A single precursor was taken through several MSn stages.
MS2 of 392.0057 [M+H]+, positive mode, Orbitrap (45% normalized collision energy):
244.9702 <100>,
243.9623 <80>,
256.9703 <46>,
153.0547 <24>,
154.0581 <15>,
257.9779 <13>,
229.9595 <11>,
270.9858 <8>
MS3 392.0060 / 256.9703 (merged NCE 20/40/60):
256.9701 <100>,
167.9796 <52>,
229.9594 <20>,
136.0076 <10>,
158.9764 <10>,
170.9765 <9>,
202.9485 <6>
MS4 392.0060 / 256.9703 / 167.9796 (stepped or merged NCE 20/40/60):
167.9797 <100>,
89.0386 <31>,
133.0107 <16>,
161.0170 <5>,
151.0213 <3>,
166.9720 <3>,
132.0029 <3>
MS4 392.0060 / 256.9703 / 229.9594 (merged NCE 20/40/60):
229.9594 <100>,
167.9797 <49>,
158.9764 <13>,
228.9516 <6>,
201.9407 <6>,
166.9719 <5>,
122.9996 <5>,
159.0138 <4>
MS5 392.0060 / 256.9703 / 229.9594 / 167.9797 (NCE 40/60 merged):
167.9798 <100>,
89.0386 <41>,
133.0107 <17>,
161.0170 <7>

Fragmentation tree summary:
C14H16Cl2N3O2S2+, minus C4H9NO2S gives C10H7Cl2N2S+, minus CHN gives C9H6Cl2NS+
formula: C14H15Cl2N3O2S2
smiles: c1c(Cl)ccc(-c2csc(N3CCN(S(C)(=O)=O)CC3)n2)c1Cl
